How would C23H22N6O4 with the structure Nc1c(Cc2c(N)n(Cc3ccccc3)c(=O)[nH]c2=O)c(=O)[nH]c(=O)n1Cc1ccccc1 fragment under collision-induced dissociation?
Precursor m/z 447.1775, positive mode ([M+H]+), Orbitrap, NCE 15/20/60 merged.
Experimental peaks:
91.0538; 1000 [C7H7+]
218.0925; 321 [C11H12N3O2+]
230.0924; 671 [C12H12N3O2+]
